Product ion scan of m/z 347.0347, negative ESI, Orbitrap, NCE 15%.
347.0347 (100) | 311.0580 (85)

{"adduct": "[M+Cl]-", "formula": "C17H13ClN2O2", "smiles": "O=C(NCc1cncc(-c2ccco2)c1)c1cccc(Cl)c1"}
